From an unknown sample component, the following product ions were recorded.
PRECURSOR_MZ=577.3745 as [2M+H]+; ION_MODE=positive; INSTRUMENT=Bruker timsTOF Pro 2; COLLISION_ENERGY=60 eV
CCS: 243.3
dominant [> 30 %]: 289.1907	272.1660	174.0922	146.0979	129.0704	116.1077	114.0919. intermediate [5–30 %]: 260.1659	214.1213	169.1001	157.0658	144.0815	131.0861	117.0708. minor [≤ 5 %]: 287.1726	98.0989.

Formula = C17H24N2O2
Smiles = CC1CN(C(=O)Cc2cccc3c2CCNC3)C(C)CO1
